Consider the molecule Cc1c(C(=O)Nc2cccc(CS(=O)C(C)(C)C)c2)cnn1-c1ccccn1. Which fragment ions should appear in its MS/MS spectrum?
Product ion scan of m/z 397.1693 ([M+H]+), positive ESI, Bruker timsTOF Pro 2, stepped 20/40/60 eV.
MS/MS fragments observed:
HIGH, >30%: 132.0449 [C8H6NO+] 186.0670 [C10H8N3O+] 291.1248 [C17H15N4O+] 341.1079 [C17H17N4O2S+]
MID, 5-30%: 78.0345 [C5H4N+] 145.0405
LOW, <5%: 104.0504 [C7H6N+] 184.0513 [C10H6N3O+]
CCS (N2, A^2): 215.6
